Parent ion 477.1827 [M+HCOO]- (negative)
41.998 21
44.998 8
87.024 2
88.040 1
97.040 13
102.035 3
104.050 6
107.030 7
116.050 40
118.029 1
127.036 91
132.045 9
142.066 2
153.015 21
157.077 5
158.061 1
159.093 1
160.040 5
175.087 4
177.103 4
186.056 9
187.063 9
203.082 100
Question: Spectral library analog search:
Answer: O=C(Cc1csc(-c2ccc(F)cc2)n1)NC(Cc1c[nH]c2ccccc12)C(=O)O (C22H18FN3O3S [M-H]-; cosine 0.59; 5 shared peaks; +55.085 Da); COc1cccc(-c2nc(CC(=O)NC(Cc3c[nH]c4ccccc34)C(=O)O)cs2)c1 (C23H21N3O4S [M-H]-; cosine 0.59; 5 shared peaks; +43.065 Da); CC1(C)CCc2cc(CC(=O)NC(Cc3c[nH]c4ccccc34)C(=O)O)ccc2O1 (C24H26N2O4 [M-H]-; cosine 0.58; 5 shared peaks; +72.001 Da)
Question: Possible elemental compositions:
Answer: C19H35Cl2FO5 (-0.1 ppm), C13H24N10O7 (+3.6 ppm), C23H26F2N2O4 (-3.6 ppm); 83 CHNOPSFCl formulas within 5 ppm
Question: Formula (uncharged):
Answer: C23H26F2N2O4
Question: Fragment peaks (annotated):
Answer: 203.082 C11H11N2O2-, 132.045 C8H6NO-, 116.050 C8H6N-, 97.040 C4H5N2O-, 41.998 CNO-
Question: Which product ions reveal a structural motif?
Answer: 41.998 = cyanate
Question: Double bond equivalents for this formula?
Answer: 11
Question: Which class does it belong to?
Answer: Amino acids, peptides, and analogues
Question: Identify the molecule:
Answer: dapt
Question: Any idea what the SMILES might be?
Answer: CC(NC(=O)Cc1cc(F)cc(F)c1)C(=O)NC(C(=O)OC(C)(C)C)c1ccccc1
Question: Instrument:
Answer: Orbitrap ID-X
Question: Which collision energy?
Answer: NCE 60
